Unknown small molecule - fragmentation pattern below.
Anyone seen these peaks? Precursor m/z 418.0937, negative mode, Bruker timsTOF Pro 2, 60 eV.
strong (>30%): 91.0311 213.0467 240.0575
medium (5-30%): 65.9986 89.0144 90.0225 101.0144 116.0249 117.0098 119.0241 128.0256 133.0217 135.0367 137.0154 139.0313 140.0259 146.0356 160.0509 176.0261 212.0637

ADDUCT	[M-H]-
FORMULA	C19H13F4N5O2
SMILES	N#Cc1ccc(C(=O)N2CCC(c3nc(-c4ccc(F)cc4)no3)(C(F)(F)F)C2)[nH]1
